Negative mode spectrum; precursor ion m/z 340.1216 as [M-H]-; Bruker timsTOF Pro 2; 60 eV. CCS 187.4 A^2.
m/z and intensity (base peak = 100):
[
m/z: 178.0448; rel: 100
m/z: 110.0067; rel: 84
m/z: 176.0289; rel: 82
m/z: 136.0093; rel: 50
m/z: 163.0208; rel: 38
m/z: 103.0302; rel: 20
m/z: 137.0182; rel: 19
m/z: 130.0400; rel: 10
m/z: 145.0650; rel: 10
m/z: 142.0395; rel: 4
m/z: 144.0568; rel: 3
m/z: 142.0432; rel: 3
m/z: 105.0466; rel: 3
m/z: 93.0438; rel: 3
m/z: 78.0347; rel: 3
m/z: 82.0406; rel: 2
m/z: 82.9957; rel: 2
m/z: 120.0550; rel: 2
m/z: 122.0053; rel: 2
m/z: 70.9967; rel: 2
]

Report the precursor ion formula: C17H18N5OS-
The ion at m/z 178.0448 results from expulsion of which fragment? C9H10N2O
From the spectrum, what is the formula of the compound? C17H19N5OS
How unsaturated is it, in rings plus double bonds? 11
Functional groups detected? amide; aniline nitrogen; pyridine; thiophene; pyrimidine
Title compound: 4-amino-2,5-dimethyl-N-[(1R)-1-(pyridin-2-yl)propyl]thieno[2,3-d]pyrimidine-6-carboxamide
Proposed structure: CCC(NC(=O)c1sc2nc(C)nc(N)c2c1C)c1ccccn1
